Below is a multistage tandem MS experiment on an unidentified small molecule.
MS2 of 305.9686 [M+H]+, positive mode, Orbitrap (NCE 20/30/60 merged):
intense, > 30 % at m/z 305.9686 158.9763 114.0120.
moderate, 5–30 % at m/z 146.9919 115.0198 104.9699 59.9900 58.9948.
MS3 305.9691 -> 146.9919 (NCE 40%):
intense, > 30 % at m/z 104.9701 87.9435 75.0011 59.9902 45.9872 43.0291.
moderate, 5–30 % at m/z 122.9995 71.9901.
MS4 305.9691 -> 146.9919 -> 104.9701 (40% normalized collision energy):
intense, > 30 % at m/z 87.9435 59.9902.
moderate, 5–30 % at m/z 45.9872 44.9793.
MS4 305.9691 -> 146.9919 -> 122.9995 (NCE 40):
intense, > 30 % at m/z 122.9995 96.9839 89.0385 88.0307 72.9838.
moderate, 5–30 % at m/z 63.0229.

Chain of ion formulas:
C10H10Cl2N3S2+ -(C7H5Cl2)-> C3H5N3S2+ -(CH2N2)-> C2H3NS2+
Formula	C10H9Cl2N3S2
Smiles	c1cc(Cl)cc(Cl)c1CSCc1nnc(N)s1
